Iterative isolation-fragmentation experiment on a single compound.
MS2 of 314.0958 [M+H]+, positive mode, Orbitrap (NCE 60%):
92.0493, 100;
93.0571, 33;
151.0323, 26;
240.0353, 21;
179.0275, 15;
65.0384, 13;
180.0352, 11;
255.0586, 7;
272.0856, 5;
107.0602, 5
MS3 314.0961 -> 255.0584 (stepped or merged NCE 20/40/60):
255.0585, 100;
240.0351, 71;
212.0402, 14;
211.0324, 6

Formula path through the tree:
C16H16N3O2S+ -(C2H5NO)-> C14H11N2OS+
Which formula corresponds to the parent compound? C16H15N3O2S. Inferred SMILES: COc1cccc2sc(N(Cc3cccnc3)C(C)=O)nc12.
